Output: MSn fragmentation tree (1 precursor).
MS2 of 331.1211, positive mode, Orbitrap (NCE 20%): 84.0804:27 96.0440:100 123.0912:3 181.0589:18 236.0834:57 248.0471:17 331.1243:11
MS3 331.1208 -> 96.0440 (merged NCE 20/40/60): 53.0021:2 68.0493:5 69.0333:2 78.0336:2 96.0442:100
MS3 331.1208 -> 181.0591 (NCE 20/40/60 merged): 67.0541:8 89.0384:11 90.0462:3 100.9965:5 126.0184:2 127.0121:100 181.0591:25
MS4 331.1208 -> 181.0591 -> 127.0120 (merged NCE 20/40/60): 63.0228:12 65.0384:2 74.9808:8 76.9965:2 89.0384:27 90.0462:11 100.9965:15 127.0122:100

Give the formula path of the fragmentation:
C18H20ClN2O2+ -(C13H14ClNO)-> C5H6NO+
So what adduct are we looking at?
[M+H]+
Candidate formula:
C18H19ClN2O2
Predicted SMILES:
O=C(Cc1ccc(Cl)cc1)N1CCC(Oc2ccncc2)CC1
